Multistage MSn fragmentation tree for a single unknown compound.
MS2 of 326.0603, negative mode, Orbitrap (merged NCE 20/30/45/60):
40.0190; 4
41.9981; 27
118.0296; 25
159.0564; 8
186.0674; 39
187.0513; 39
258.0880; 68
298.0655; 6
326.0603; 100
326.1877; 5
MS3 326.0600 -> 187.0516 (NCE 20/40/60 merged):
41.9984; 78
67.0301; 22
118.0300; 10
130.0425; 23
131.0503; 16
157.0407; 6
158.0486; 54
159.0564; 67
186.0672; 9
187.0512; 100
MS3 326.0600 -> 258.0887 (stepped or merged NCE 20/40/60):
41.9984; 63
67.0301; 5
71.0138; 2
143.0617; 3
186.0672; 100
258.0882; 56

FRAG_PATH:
C16H12N3O3S- -(C6H5NOS)-> C10H7N2O2-
1. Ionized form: [M-H]-
2. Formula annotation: C16H13N3O3S
3. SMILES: O=C(NCc1ccsc1)c1cc(-c2ccc3c(c2)OCO3)n[nH]1
